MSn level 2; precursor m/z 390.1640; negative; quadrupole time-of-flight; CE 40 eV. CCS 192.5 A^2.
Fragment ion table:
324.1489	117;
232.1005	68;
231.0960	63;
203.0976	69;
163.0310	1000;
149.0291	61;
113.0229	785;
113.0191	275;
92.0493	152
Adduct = [M+HCOO]-
Neutral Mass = 345.1653
Formula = C19H21F2N3O
Precursor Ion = C20H22F2N3O3-
Fragments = 324.1489 C19H19FN3O-; 203.0976 C12H12FN2-; 163.0310 C8H4FN2O-; 113.0191 C6H3F2-; 92.0493 C6H6N-
Rdbe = 10
Groups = urea; benzene ring; pyridine; aryl fluoride
Smiles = O=C(NCc1cccnc1)N(Cc1cc(F)ccc1F)C1CCCC1
